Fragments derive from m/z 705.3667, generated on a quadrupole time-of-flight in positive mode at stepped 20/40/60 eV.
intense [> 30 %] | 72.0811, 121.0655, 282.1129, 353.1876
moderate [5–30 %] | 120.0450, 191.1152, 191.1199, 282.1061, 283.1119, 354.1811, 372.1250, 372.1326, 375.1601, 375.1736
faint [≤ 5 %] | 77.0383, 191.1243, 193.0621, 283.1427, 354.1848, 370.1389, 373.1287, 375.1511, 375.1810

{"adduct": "[2M+H]+", "neutral_mass": "352.1787", "formula": "C21H24N2O3", "diagnostic_ions": "121.0655 = methoxybenzyl, 77.0383 = phenyl", "smiles": "COc1ccc(CCC(=O)Nc2ccccc2C(=O)N2CCCC2)cc1", "name": "3-(4-methoxyphenyl)-N-[2-(pyrrolidine-1-carbonyl)phenyl]propanamide"}
